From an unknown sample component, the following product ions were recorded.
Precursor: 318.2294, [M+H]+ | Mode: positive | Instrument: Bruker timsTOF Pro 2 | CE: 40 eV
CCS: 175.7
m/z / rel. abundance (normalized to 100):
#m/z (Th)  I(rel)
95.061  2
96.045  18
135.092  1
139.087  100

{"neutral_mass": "317.2216", "precursor_ion": "C17H28N5O+", "fragments": "139.087 C7H11N2O+, 96.045 C5H6NO+", "formula": "C17H27N5O", "smiles": "C1(c2cnn(C)c2)C(CN(C)Cc2cc(C)on2)CCCN1C"}
